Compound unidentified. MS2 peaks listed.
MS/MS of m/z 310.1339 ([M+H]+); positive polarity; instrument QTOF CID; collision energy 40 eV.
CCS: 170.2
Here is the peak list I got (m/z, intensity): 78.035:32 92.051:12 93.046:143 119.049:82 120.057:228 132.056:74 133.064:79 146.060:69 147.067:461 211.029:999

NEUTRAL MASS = 309.1259
FORMULA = C13H19N5O2S
SMILES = CC(C1CC1)N(C)S(=O)(=O)NCc1nnc2ccccn12
NAME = (1-cyclopropylethyl)(methyl)[({[1,2,4]triazolo[4,3-a]pyridin-3-yl}methyl)sulfamoyl]amine
